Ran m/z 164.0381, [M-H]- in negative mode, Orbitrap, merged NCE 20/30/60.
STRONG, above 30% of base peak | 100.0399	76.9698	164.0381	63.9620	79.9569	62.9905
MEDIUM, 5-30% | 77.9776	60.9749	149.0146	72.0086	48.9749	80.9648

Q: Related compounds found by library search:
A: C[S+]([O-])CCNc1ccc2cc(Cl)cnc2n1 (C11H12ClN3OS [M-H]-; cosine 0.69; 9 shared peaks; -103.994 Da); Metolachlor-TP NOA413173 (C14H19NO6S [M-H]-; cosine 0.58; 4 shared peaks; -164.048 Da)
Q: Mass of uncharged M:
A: 165.0460
Q: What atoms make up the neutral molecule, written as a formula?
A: C5H11NO3S
Q: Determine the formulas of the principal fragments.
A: 149.0146 C4H7NO3S-, 100.0399 C4H6NO2-, 79.9569 O3S-, 72.0086 C2H2NO2-, 62.9905 CH3OS-, 60.9749 CHOS-, 48.9749 HOS-
Q: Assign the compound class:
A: Organic acids and derivatives > Carboxylic acids and derivatives > Amino acids, peptides, and analogues
Q: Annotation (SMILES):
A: C[S+]([O-])CCC(N)C(=O)O
